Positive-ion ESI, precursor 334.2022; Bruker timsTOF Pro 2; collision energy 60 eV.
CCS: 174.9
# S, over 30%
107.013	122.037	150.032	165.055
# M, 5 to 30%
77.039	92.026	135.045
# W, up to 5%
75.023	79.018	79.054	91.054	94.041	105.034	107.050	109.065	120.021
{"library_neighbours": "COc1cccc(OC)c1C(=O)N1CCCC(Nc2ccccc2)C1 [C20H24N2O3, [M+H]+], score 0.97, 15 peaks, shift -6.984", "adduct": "[M+H]+", "formula": "C19H27NO4", "fragments": "165.055 C9H9O3+; 122.037 C7H6O2+; 77.039 C6H5+", "smiles": "COc1cccc(OC)c1C(=O)N1CCCC1C1CCCCC1O"}
